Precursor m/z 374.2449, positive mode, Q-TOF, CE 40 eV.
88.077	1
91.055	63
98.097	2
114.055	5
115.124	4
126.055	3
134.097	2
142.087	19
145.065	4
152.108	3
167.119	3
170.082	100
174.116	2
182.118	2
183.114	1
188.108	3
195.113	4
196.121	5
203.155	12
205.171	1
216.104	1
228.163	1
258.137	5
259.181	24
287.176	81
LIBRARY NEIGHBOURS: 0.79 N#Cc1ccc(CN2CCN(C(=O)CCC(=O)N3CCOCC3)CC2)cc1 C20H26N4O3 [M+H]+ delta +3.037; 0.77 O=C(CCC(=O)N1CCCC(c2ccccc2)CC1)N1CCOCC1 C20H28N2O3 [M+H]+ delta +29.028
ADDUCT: [M+H]+
NEUTRAL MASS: 373.2365
FORMULA: C21H31N3O3
FRAGMENTS: 287.176 C17H23N2O2+; 259.181 C16H23N2O+; 258.137 C15H18N2O2+; 203.155 C13H19N2+; 196.121 C10H16N2O2+; 170.082 C8H12NO3+; 142.087 C7H12NO2+; 91.055 C7H7+
GROUPS: amide; tertiary amine; benzene ring; piperazine; morpholine
SMILES: CCC1CN(C(=O)CCC(=O)N2CCOCC2)CCN1Cc1ccccc1
